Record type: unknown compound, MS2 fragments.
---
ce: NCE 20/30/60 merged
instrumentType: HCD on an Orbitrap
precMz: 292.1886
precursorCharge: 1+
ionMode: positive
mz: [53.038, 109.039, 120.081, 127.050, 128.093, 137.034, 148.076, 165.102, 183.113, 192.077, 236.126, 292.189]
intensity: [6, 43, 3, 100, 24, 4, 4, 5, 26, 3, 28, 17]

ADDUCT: [M+H]+
FORMULA: C13H21N7O
SMILES: Cc1cc(C(=O)Nc2nc(N(C)C)n[nH]2)nn1C(C)(C)C
